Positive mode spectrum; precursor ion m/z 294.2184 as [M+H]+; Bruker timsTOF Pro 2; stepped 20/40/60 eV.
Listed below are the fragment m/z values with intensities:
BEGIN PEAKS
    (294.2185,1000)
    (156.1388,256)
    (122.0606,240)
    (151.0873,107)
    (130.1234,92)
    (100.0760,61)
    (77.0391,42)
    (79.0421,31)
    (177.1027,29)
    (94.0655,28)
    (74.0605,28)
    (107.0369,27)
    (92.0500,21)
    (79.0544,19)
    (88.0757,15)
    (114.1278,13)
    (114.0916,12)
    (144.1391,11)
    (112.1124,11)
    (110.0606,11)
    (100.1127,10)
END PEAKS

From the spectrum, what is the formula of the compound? C16H27N3O2. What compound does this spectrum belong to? [(6-methoxypyridin-2-yl)methyl]({[4-(2-methylpropyl)morpholin-2-yl]methyl})amine. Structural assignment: COc1cccc(CNCC2CN(CC(C)C)CCO2)n1.
